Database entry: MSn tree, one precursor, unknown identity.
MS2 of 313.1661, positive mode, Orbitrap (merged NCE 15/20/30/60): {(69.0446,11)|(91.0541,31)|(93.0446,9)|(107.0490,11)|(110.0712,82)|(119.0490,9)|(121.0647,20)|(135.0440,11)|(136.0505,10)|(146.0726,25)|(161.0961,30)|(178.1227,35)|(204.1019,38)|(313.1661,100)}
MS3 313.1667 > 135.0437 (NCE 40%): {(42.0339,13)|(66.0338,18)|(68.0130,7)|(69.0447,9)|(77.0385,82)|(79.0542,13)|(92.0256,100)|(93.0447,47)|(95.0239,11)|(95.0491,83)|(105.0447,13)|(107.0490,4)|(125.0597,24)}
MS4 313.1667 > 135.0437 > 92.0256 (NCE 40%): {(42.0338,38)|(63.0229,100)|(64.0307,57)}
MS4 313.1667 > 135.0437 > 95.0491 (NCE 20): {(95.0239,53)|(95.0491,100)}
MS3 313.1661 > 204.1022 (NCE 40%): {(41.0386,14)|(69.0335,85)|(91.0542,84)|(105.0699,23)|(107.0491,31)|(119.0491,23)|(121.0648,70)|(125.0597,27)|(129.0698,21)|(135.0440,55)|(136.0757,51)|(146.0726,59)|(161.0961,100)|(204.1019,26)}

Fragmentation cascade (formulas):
C17H21N4O2+ -(C5H7N3)-> C12H14NO2+
ADDUCT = [M+H]+
FORMULA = C17H20N4O2
SMILES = COc1ccc(C2CCCN2C(=O)Nc2ccnc(C)n2)cc1
